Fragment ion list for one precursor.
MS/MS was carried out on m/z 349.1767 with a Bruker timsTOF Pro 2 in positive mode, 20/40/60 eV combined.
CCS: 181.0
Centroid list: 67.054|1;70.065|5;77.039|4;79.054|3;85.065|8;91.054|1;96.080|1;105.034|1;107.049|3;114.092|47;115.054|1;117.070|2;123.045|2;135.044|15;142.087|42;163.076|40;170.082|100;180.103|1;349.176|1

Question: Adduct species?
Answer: [M+H]+
Question: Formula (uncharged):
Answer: C18H24N2O5
Question: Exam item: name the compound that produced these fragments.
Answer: N-[(3,4-dihydro-2H-1,5-benzodioxepin-6-yl)methyl]-2-(3-hydroxy-2-oxoazepan-1-yl)acetamide
Question: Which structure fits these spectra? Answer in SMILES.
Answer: C1CCCN(CC(=O)NCc2cccc3c2OCCCO3)C(=O)C1O
